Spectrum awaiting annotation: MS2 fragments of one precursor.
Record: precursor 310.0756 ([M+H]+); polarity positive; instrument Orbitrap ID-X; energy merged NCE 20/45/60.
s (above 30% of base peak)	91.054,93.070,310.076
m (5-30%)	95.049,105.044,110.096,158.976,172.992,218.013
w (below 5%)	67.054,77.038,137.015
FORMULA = C16H17Cl2NO
GROUPS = amide, benzene ring, pyrrolidine, aryl chloride
SMILES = O=C(CCc1ccc(Cl)cc1Cl)N1C2C=CCC1CC2
